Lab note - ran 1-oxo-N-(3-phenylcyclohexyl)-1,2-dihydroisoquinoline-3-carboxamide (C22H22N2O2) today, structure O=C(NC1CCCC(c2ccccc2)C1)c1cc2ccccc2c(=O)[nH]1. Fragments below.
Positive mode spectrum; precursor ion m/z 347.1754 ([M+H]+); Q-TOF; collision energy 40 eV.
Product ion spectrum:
189.066 Th / 0.025 = C10H9N2O2+
172.040 Th / 0.518 = C10H6NO2+
144.045 Th / 1.000 = C9H6NO+
117.070 Th / 0.063 = C9H9+
91.054 Th / 0.486 = C7H7+
89.039 Th / 0.037 = C7H5+
81.070 Th / 0.056 = C6H9+
